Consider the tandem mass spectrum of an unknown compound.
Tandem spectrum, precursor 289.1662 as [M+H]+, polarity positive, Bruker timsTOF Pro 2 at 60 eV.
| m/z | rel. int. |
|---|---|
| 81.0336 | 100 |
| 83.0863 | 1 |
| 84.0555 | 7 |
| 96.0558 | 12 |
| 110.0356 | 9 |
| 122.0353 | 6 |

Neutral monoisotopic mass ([M+H]+): 289.1662 - 1.0073 = 288.1589 Da
Of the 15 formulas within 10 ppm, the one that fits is C15H20N4O2 (+1.0 ppm, RDBE 8).
MS2 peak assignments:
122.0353 C5H4N3O+, loss of C10H17NO
110.0356 C4H4N3O+, loss of C11H17NO
96.0558 C4H6N3+, loss of C11H15NO2
84.0555 C3H6N3+, loss of C12H15NO2
81.0336 C5H5O+, loss of C10H16N4O
Annotation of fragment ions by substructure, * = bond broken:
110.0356 *C(=O)Nc1ccnn1*
84.0555 *Nc1ccnn1*
81.0336 *Cc1ccoc1
Final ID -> O=C(NCc1ccoc1)Nc1ccnn1C1CCCCC1 | C15H20N4O2
